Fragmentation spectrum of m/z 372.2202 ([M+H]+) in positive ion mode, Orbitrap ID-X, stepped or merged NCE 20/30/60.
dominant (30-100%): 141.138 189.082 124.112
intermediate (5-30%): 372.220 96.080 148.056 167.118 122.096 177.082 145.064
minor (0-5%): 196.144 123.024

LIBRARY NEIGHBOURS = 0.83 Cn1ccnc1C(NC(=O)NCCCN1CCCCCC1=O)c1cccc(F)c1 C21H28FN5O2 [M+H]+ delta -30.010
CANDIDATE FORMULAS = C20H26FN5O (+2.1 ppm), C16H31F2NO6 (+2.6 ppm), C19H31ClFN3O (-2.8 ppm), C16H34FNO5S (-3.4 ppm); 19 CHNOPSFCl formulas within 5 ppm
FORMULA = C20H26FN5O
PRECURSOR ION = C20H27FN5O+
FRAGMENTS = 189.082 C11H10FN2+, 167.118 C9H15N2O+, 141.138 C8H17N2+, 124.112 C8H14N+, 96.080 C6H10N+
SMILES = Cc1nn(-c2ccc(F)cc2)cc1CNC(=O)NC1CCN2CCCCC12
